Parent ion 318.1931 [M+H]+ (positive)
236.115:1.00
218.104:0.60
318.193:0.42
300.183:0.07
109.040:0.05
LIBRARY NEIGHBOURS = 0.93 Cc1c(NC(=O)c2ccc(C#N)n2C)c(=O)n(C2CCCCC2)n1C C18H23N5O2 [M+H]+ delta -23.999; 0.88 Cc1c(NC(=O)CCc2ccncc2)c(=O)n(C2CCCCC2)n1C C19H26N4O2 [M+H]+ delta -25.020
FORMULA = C16H23N5O2
FRAGMENTS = 300.183 C16H22N5O+, 236.115 C10H14N5O2+, 218.104 C10H12N5O+, 109.040 C5H5N2O+
GROUPS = amide, pyrazole
SMILES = Cc1c(NC(=O)c2ccn(C)n2)c(=O)n(C2CCCCC2)n1C
INSTRUMENT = Bruker timsTOF Pro 2
COLLISION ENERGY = 20 eV
CCS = 178.4
